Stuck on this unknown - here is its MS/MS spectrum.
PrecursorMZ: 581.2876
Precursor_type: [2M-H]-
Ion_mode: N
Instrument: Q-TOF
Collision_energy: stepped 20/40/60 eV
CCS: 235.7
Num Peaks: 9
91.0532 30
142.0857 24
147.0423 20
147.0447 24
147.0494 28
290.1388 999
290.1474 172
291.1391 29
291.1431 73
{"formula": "C16H21NO4", "name": "(2R)-2-[(3,5-dimethyloxolan-2-yl)formamido]-3-phenylpropanoic acid", "smiles": "CC1CC(C)C(C(=O)NC(Cc2ccccc2)C(=O)O)O1"}
